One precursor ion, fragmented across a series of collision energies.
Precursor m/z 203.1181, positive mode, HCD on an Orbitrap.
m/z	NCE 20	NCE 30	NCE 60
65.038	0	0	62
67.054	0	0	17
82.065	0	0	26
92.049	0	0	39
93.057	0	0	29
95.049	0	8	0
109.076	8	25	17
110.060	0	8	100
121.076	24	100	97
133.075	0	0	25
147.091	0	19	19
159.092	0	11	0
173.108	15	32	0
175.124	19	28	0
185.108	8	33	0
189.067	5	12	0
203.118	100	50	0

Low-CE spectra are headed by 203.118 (C12H15N2O+); high-CE spectra are headed by 110.060 (C6H8NO+).
adduct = [M+H-H2O]+
fragments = 185.108 C12H13N2+, 175.124 C11H15N2+, 173.108 C11H13N2+, 159.092 C10H11N2+, 147.091 C9H11N2+, 133.075 C8H9N2+, 121.076 C7H9N2+, 110.060 C6H8NO+
formula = C12H16N2O2
smiles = Cc1ccc(N2CCC(C(=O)O)CC2)nc1
